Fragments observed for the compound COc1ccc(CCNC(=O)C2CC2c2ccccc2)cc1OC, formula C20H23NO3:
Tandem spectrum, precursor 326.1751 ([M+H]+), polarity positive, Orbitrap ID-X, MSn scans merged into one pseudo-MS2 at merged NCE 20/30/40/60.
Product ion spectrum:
Ion m/z:
91.054 115.054 117.070 145.065 150.067 165.091 182.118
Rel. Int.:
19 18 44 100 18 71 34
